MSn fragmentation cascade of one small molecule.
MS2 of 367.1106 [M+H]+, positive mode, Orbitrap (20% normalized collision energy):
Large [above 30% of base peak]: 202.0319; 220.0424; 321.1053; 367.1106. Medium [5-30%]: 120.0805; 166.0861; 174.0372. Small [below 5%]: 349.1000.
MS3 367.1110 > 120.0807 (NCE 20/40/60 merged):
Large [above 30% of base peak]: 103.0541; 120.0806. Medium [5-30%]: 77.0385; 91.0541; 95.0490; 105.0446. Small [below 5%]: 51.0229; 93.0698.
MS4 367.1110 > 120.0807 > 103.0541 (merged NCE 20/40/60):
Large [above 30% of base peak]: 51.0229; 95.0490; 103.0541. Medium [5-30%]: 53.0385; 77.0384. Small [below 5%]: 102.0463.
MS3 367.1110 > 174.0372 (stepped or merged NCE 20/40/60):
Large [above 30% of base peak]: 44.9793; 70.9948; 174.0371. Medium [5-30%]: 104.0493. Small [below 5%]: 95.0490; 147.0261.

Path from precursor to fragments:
C20H19N2O3S+ -(C12H9NO3S)-> C8H10N+ -(H3N)-> C8H7+
C20H19N2O3S+ -(C10H11NO3)-> C10H8NS+
{"formula": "C20H18N2O3S", "smiles": "O=C(Cc1csc(-c2ccccc2)n1)NC(Cc1ccccc1)C(=O)O"}
